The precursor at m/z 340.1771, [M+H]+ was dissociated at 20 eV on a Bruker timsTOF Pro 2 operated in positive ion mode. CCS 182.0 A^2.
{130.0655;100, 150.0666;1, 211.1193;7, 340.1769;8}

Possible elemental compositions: C18H21N5O2 (+0.9 ppm), C15H22FN5O3 (-2.5 ppm), C17H25NO6 (+4.8 ppm), C10H22FN7O5 (+9.4 ppm), C13H19F2N9 (-9.8 ppm); 33 CHNOPSFCl formulas within 10 ppm
Best-fit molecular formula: C18H21N5O2
Which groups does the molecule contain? amide; tertiary amine; benzene ring; indole; pyrrolidine
Give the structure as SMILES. CC(=O)NC1(c2nc(C)no2)CCN(Cc2cccc3cc[nH]c23)C1
